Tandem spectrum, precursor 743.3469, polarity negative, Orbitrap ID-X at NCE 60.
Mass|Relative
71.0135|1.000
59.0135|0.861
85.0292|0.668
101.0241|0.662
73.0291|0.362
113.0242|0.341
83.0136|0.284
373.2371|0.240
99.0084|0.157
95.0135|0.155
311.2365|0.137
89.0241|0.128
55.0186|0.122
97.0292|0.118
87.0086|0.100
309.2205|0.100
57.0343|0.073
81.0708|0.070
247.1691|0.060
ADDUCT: [M+HCOO]-
FORMULA: C35H54O14
FRAGMENTS: 373.2371 C23H33O4-, 113.0242 C5H5O3-, 101.0241 C4H5O3-, 85.0292 C4H5O2-, 83.0136 C4H3O2-, 73.0291 C3H5O2-, 71.0135 C3H3O2-, 59.0135 C2H3O2-
CLASS: Steroids and steroid derivatives / Steroidal glycosides
SMILES: C1CC2C(CCC3CC(OC4OC(CO)C(O)C(OC5OC(CO)C(O)C(O)C5O)C4O)CCC32C)C2(O)CCC(=C3COC(=O)C3)C12C
